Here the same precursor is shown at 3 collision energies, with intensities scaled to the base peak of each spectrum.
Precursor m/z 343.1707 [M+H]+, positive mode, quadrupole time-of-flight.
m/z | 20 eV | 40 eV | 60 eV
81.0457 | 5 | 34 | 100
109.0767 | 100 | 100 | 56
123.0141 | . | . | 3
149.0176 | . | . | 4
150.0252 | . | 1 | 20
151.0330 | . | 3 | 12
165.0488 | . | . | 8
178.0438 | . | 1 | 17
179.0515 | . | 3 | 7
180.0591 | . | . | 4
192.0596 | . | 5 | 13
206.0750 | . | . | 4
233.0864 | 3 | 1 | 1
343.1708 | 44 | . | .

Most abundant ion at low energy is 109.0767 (C6H9N2+); at high energy it is 81.0457 (C4H5N2+).
{"fragments": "192.0596 C9H10N3S+; 178.0438 C8H8N3S+; 151.0330 C7H7N2S+; 150.0252 C7H6N2S+; 109.0767 C6H9N2+; 81.0457 C4H5N2+", "formula": "C17H22N6S", "smiles": "CCn1cc(CN2CCN(c3ncnc4sc(C)cc34)CC2)cn1"}
